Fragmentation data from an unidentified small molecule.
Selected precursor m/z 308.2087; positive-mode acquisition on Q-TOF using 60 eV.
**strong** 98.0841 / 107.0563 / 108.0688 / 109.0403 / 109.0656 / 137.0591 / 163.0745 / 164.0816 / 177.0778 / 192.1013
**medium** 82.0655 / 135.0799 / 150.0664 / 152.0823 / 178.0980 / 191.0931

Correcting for [M+H]+, the parent compound comes out at 308.2087 - 1.0073 = 307.2014 Da.
10 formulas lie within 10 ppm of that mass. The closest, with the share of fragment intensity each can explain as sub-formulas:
C15H25N5O2 +1.9 ppm, 100%
C10H26ClN9 +4.7 ppm, 50%
C13H24F3N5 +9.9 ppm, 78%
m/z 109.0403 unexplained by C13H24F3N5; explained by C15H25N5O2 as C5H5N2O+.
Formula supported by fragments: C15H25N5O2, +1.9 ppm, RDBE 6.
Which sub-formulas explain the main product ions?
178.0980 C9H12N3O+, loss of C6H14N2O
177.0778 C8H9N4O+, loss of C7H17NO
164.0816 C8H10N3O+, loss of C7H16N2O
109.0403 C5H5N2O+, loss of C10H21N3O
108.0688 C6H8N2+, loss of C9H18N3O2
98.0841 C5H10N2+, loss of C10H16N3O2
82.0655 C5H8N+, loss of C10H18N4O2
Bond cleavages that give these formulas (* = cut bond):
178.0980 *CCN(CC*)c1cncc(OC)n1
177.0778 *Oc1cncc(N2CCN(*)CC2)n1
109.0403 *c1cncc(OC)n1
98.0841 *CN1CCN(*)CC1
We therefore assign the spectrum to CCC(C)NC(=O)CN1CCN(c2cncc(OC)n2)CC1, a compound of formula C15H25N5O2.
